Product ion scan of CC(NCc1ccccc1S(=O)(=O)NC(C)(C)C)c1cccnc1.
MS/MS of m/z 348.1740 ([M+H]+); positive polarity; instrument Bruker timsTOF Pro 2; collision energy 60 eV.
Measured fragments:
MZ,intensity,ion
77.039,17,C6H5+
78.034,26,C5H4N+
79.055,10,C6H7+
80.050,6,C5H6N+
90.034,4,C6H4N+
93.058,2,C6H7N+
97.011,3,C5H5S+
106.066,100,C7H8N+
108.081,5,C7H10N+
109.011,10,C6H5S+
125.006,6,C6H5OS+
134.006,35,
152.017,3,C7H6NOS+
